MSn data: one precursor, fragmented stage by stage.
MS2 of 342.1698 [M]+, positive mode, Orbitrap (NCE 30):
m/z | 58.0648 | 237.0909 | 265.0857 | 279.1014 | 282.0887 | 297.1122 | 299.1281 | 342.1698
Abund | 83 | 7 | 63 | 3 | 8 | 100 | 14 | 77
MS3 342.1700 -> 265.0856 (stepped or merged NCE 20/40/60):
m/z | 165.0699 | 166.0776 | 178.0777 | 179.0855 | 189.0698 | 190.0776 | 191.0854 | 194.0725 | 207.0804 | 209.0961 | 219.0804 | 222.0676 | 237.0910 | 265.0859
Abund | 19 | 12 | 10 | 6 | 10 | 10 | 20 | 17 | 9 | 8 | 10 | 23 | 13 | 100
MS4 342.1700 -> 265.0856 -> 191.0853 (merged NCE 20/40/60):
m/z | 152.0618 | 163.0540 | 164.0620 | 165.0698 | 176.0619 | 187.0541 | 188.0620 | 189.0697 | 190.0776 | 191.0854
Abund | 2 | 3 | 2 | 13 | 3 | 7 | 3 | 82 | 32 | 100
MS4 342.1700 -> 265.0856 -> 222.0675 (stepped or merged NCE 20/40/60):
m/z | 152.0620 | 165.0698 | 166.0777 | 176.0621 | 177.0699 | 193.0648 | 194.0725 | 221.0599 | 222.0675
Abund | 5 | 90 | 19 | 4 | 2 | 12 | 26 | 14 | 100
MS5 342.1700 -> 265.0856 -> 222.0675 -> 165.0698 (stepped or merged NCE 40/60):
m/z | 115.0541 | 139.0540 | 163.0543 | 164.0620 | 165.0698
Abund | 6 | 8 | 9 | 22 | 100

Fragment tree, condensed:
C20H24NO4+ -(C3H11NO)-> C17H13O3+ -(C2H3O)-> C15H10O2+
1. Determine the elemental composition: C20H24NO4+
2. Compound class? Alkaloids and derivatives > Aporphines
3. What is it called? Magnoflorine
4. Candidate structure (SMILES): COc1ccc2c(c1O)-c1c(O)c(OC)cc3c1C(C2)[N+](C)(C)CC3
